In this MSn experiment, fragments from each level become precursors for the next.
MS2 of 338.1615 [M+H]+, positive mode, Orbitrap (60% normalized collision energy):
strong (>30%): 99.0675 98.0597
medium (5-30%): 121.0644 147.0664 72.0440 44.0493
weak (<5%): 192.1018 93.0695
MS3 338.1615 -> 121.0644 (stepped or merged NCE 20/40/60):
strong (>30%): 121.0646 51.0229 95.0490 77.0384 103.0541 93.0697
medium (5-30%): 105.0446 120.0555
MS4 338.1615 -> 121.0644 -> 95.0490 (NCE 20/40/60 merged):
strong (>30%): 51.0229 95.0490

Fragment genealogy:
C18H20N5O2+ -(C10H11N5O)-> C8H9O+ -(C2H2)-> C6H7O+
Formula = C18H19N5O2
Smiles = CC(Oc1ccccc1)C(=O)NCCn1ccnc1-c1cnccn1
